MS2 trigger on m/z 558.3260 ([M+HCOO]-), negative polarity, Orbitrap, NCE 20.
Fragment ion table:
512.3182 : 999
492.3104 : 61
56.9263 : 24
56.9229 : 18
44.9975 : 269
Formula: C29H41F2N5O. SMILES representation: Cc1nnc(C(C)C)n1C1CC2CCC(C1)N2CCC(NC(=O)C1CCC(F)(F)CC1)c1ccccc1. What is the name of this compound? Maraviroc.
